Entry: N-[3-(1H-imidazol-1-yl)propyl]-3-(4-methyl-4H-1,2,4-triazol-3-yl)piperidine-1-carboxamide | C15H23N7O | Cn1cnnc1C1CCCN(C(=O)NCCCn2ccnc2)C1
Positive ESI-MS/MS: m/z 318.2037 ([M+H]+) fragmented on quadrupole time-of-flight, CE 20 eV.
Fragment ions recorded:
strong (>30%): 167.130 250.167 318.204
weak (<5%): 152.083 193.109
CCS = 168.1
